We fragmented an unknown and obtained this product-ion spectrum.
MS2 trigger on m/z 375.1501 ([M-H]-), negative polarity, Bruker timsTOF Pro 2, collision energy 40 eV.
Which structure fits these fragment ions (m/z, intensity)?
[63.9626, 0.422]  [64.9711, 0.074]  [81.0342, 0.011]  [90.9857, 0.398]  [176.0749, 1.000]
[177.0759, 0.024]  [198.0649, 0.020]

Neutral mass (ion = [M-H]-): 375.1501 + 1.0073 = 376.1574 Da.
Neutral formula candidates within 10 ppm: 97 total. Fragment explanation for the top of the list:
C10H26ClFN8O2S +0.5 ppm, 100%
C18H24N4O3S +1.2 ppm, 99%
C15H25FN4O4S -1.8 ppm, 100%
C16H29N2O4PS -3.2 ppm, 100%
C12H25N8O2PS +4.0 ppm, 100%
Coverage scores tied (C18H24N4O3S, C15H25FN4O4S); formula set to C18H24N4O3S (+1.2 ppm, RDBE 9).
MS2 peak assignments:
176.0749 C7H14NO2S-, loss of C11H9N3O
90.9857 C2H3O2S-, loss of C16H20N4O
64.9711 HO2S-, loss of C18H22N4O
63.9626 O2S-, loss of C18H23N4O
Hence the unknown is CC1(C)CCN(C(=O)Nc2cnn(Cc3ccccc3)c2)CCS1(=O)=O, corresponding to C18H24N4O3S.
